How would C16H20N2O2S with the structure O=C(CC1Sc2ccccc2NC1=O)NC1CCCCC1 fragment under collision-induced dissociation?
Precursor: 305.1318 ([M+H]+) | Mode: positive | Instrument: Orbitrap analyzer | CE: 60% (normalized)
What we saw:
188.0163:11[C10H6NOS+] 178.0321:3[C9H8NOS+] 164.0162:100[C8H6NOS+] 150.0369:7[C8H8NS+] 136.0213:50[C7H6NS+] 100.1117:4[C6H14N+] 83.0852:7[C6H11+] 55.0540:4[C4H7+]
